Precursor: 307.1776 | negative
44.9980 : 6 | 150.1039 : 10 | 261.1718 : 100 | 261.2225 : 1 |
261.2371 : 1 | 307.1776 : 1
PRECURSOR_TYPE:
[M+HCOO]-
Top-ranked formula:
C14H22N4O
Parent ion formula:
C15H23N4O3-
Major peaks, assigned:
261.1718 C14H21N4O-, 150.1039 C8H12N3-
Enter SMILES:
CC1CC(NC(=O)Nc2cnc(C(C)(C)C)nc2)C1
MS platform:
Orbitrap ID-X
Energy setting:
NCE 15%
